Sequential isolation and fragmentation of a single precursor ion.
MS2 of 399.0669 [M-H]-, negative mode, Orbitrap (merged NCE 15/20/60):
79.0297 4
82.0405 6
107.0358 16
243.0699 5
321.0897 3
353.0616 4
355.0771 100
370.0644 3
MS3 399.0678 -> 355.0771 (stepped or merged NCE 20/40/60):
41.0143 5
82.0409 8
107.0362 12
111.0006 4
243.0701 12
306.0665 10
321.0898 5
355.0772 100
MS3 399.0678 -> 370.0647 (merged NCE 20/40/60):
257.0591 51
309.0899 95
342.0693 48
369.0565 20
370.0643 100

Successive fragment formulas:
C19H16ClN4O2S- -(CO2)-> C18H16ClN4S-
C19H16ClN4O2S- -(CHO)-> C18H15ClN4OS-
1. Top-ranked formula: C19H17ClN4O2S
2. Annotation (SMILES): Cc1sc2c(c1C)C(c1ccc(Cl)cc1)=NC(CC(=O)O)c1nnc(C)n1-2
